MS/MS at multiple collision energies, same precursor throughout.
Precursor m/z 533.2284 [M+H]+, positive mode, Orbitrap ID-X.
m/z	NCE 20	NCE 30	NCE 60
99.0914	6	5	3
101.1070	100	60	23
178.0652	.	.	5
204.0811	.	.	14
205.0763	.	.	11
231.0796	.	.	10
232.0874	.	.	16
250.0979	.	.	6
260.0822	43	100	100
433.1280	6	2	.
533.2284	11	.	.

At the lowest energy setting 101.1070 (C5H13N2+) is the base peak; at the highest, 260.0822 (C16H10N3O+) is.
- Provide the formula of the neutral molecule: C29H27F3N6O
- Enter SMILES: Cc1ccc(C(=O)Nc2ccc(CN3CCN(C)CC3)c(C(F)(F)F)c2)cc1C#Cc1cnc2[nH]ncc2c1
